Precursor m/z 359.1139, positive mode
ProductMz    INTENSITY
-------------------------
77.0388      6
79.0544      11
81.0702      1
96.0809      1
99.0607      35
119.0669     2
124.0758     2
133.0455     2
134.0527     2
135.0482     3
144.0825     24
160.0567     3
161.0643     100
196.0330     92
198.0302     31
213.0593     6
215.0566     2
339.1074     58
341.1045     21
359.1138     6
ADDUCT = [M+H]+
FORMULA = C17H18ClF3N2O
FRAGMENTS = 339.1074 C17H18ClF2N2O+; 161.0643 C7H9F2NO+; 99.0607 C6H8F+
SMILES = O=C(NCCc1c[nH]c2cc(F)c(Cl)cc12)C1CCCC(F)(F)C1
NAME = N-[2-(5-chloro-6-fluoro-1H-indol-3-yl)ethyl]-3,3-difluorocyclohexane-1-carboxamide
INSTRUMENT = Bruker timsTOF Pro 2
COLLISION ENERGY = stepped 20/40/60 eV
CCS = 175.1
